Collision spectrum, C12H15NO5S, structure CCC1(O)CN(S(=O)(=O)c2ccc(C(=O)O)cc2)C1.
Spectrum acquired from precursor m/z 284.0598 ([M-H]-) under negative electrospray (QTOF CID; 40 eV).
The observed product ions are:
Ion at 63.964, int. 0.20 <O2S->
Ion at 76.033, int. 0.05 <C6H4->
Ion at 77.040, int. 0.42 <C6H5->
Ion at 93.035, int. 0.22 <C6H5O->
Ion at 100.076, int. 0.03 <C5H10NO->
Ion at 121.030, int. 0.12 <C7H5O2->
Ion at 137.024, int. 0.09
Ion at 139.994, int. 0.16 <C6H4O2S->
Ion at 141.002, int. 1.00 <C6H5O2S->
Ion at 170.029, int. 0.02 <C7H8NO2S->
CCS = 166.9
